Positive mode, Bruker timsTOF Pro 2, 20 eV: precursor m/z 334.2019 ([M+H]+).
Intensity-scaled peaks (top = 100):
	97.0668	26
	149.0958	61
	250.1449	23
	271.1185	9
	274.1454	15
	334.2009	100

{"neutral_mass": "333.1940", "precursor_ion": "C19H28NO4+", "fragments": "274.1454 C16H20NO3+; 271.1185 C16H17NO3+; 250.1449 C14H20NO3+; 149.0958 C10H13O+", "formula": "C19H27NO4", "rdbe": "7", "groups": "amide, phenol, benzene ring, morpholine", "smiles": "CC(C)(Cc1ccc(O)cc1)C(=O)N1CCOC2(CCCOC2)C1", "name": "1-{1,8-dioxa-4-azaspiro[5.5]undecan-4-yl}-3-(4-hydroxyphenyl)-2,2-dimethylpropan-1-one"}
